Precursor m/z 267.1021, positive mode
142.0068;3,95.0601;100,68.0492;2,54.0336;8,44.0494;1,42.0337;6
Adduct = [M+H]+
Neutral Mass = 266.0950
Formula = C10H14N6OS
Smiles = Cc1nnc(NC(=O)N(C)Cc2cnn(C)c2)s1
Instrument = Orbitrap ID-X
Collision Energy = 60% (normalized)
